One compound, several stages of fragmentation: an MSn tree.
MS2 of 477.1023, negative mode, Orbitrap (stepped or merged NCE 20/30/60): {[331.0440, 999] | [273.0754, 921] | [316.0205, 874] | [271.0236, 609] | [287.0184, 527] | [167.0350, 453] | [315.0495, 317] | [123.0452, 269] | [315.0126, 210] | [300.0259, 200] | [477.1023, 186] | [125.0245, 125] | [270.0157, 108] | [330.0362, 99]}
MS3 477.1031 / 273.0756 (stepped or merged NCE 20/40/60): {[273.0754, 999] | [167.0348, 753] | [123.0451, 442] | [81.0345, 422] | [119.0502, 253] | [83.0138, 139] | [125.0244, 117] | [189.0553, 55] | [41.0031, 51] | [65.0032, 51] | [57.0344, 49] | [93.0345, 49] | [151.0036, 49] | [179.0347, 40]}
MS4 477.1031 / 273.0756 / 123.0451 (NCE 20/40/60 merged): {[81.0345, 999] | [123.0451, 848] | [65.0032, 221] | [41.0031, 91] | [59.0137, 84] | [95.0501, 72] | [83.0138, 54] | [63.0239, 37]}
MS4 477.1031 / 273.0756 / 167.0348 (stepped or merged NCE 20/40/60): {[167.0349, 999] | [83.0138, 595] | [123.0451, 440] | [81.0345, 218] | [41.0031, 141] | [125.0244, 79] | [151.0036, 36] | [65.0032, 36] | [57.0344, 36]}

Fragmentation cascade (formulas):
C22H21O12-, minus C7H8O7 gives C15H13O5-, minus C8H6O3 gives C7H7O2-
C22H21O12-, minus C7H8O7 gives C15H13O5-, minus C7H6O gives C8H7O4-
Adduct	[M-H]-
Formula	C22H22O12
Class	Flavonoids / Flavonoid glycosides
Np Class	Shikimates and Phenylpropanoids / Flavonoids / Flavonols
Smiles	COc1c(O)cc(-c2oc3cc(O)cc(O)c3c(=O)c2OC2OC(C)C(O)C(O)C2O)cc1O
Name	Mearnsitrin
